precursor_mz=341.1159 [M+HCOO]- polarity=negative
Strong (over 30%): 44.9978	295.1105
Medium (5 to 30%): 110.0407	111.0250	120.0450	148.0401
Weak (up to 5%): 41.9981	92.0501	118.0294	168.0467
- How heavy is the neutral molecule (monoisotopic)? 296.1172
- Candidate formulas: C15H21O4P (-0.2 ppm), C16H21ClO3 (-0.8 ppm), C14H17FN2O4 (+1.6 ppm), C8H21N6O2PS (-2.5 ppm), C9H18ClFN6O2 (+4.4 ppm); 16 CHNOPSFCl formulas within 5 ppm
- Which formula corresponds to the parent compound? C14H17FN2O4
- What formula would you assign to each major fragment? 148.0401 C8H6NO2-; 120.0450 C7H6NO-; 111.0250 C6H4FO-
- Indicative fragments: 41.9981 = cyanate
- Write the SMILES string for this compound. NC(=O)C1(O)CCN(C(=O)COc2ccccc2F)CC1
- Instrument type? Orbitrap ID-X
- Which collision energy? stepped or merged NCE 15/20/60
